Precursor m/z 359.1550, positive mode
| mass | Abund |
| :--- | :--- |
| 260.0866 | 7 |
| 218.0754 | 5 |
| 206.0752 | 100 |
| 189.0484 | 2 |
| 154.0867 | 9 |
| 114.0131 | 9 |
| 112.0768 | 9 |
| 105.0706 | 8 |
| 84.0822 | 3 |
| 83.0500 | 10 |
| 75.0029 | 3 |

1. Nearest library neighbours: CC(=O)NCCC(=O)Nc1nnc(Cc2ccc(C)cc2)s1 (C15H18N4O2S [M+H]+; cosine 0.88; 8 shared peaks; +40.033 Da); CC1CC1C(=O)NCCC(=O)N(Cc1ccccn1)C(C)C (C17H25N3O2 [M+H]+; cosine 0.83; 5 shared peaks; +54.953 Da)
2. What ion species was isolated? [M+H]+
3. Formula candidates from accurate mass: C18H22N4O2S (+3.8 ppm), C17H24ClFN2O3 (+5.0 ppm), C12H22ClF3N6O (-5.2 ppm), C11H19FN10OS (+8.2 ppm); 74 CHNOPSFCl formulas within 10 ppm
4. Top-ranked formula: C18H22N4O2S
5. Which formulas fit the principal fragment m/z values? 260.0866 C13H14N3OS+; 218.0754 C11H12N3S+; 206.0752 C10H12N3S+; 154.0867 C8H12NO2+; 114.0131 C3H4N3S+; 112.0768 C6H10NO+; 105.0706 C8H9+; 83.0500 C5H7O+
6. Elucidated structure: Cc1ccc(Cc2nnc(NC(=O)CCNC(=O)C3CCC3)s2)cc1
7. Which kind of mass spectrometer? Bruker timsTOF Pro 2
8. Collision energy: 40 eV
